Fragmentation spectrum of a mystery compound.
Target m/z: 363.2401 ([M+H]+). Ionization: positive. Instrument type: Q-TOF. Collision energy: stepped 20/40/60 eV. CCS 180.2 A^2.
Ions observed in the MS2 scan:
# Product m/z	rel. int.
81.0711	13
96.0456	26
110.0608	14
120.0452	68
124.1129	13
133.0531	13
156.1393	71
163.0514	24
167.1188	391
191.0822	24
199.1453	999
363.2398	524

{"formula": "C19H30N4O3", "smiles": "COCCN1CCC(CNC(=O)N2CCC(Oc3cccnc3)C2)CC1", "name": "N-{[1-(2-methoxyethyl)piperidin-4-yl]methyl}-3-(pyridin-3-yloxy)pyrrolidine-1-carboxamide"}
